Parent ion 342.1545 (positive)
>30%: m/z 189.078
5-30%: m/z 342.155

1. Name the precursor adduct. [M+H]+
2. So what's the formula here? C15H18F3N5O
3. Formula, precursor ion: C15H19F3N5O+
4. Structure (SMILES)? Cc1nn(C)c(-n2cccn2)c1C(=O)N1CCC(C(F)(F)F)CC1
5. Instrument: Bruker timsTOF Pro 2
6. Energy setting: 20 eV
7. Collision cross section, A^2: 172.2
